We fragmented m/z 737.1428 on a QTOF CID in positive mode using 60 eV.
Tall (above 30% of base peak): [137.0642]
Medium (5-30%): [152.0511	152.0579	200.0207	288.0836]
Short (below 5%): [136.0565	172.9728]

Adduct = [2M+H]+
Formula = C16H17FN2O3S2
Groups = amide, aniline nitrogen, sulfonamide, benzene ring, thiophene, aryl fluoride
Smiles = CC(=O)NCCc1ccc(S(=O)(=O)N2CCc3c(F)cccc32)s1
